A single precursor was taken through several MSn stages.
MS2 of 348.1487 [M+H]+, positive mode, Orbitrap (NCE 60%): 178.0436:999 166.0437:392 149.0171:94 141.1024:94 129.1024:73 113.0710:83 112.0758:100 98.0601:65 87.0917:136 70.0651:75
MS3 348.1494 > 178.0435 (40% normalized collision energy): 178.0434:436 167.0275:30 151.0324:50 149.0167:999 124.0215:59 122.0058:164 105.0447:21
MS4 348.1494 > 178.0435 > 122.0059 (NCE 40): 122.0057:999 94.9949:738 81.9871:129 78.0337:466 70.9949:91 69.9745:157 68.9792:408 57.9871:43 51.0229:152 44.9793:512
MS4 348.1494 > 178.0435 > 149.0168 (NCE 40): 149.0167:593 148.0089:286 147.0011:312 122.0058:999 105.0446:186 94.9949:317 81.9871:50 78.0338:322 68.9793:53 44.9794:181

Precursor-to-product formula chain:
C16H22N5O2S+ -(C8H14N2O2)-> C8H8N3S+ -(C2H4N2)-> C6H4NS+
C16H22N5O2S+ -(C8H14N2O2)-> C8H8N3S+ -(CH3N)-> C7H5N2S+
{"formula": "C16H21N5O2S", "smiles": "CC(=O)N1CCN(C(=O)CCNc2ncnc3scc(C)c23)CC1"}
